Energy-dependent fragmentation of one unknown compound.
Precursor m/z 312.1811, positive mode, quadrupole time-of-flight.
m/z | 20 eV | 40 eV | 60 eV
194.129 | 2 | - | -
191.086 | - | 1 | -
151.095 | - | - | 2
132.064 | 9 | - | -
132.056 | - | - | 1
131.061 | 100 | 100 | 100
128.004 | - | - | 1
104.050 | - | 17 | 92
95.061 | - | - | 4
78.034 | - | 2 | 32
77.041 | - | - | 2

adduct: [M+H]+
fragments: 131.061 C8H7N2+, 104.050 C7H6N+, 78.034 C5H4N+
formula: C17H21N5O
smiles: CCn1ccnc1C1OCCC1NCc1cnn2ccccc12
